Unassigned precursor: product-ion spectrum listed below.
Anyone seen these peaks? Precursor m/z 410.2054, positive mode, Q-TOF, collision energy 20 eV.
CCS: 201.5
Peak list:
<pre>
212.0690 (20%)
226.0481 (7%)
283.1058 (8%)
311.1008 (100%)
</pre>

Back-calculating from [M+H]+, 410.2054 - 1.0073 yields a neutral mass of 409.1981 Da.
89 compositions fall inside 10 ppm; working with C21H26F3N3O2 (+1.0 ppm; RDBE 9).
Peak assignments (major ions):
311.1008 C15H14F3N2O2+, loss of C6H13N
283.1058 C14H14F3N2O+, loss of C7H13NO
226.0481 C11H7F3NO+, loss of C10H20N2O
Substructure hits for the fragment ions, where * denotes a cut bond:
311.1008 *C(=O)CN(CC)C(=O)c1cc2cc(C(F)(F)F)ccc2n1C
283.1058 *CN(CC)C(=O)c1cc2cc(C(F)(F)F)ccc2n1C
226.0481 *C(=O)c1cc2cc(C(F)(F)F)ccc2n1C
Best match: N-[2-(azepan-1-yl)-2-oxoethyl]-N-ethyl-1-methyl-5-(trifluoromethyl)-1H-indole-2-carboxamide (C21H26F3N3O2), SMILES CCN(CC(=O)N1CCCCCC1)C(=O)c1cc2cc(C(F)(F)F)ccc2n1C
